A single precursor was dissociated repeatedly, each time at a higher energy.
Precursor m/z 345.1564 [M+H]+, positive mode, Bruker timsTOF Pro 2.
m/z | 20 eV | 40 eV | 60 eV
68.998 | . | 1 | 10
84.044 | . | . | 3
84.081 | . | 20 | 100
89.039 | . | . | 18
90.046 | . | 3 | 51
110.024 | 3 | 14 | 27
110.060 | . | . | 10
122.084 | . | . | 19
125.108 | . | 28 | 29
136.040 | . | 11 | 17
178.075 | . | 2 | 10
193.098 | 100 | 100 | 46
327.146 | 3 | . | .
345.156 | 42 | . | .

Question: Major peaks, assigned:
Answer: 193.098 C10H13N2O2+; 136.040 C7H6NO2+; 125.108 C7H13N2+; 122.084 C7H10N2+; 90.046 C7H6+; 89.039 C7H5+
Question: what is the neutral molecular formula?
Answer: C17H20N4O4
Question: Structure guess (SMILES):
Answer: Cc1nc(C(C)(C)C)[nH]c(=O)c1C(=O)NCc1cccc([N+](=O)[O-])c1
